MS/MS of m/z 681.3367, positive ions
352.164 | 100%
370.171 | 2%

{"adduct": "[2M+Na]+", "formula": "C18H23N3O3", "precursor_ion": "C36H46N6NaO6+", "instrument": "Bruker timsTOF Pro 2", "collision_energy": "40 eV", "ccs": "280.1"}
